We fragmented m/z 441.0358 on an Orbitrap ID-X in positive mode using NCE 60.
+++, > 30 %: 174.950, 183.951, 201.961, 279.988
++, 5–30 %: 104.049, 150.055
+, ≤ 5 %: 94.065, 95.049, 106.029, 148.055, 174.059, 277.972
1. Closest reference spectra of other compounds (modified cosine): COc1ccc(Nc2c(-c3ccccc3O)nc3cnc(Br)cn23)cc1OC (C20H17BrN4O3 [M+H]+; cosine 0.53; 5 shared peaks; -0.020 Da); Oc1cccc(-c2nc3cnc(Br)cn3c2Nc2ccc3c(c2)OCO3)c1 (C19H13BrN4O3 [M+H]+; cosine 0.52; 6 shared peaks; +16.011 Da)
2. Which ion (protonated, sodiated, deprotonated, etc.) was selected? [M+H]+
3. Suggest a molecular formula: C20H14BrFN4O2
4. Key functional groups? aniline nitrogen, benzene ring, imidazole, aryl fluoride, aryl bromide
5. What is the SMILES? Fc1ccc(-c2nc3cnc(Br)cn3c2Nc2ccc3c(c2)OCCO3)cc1
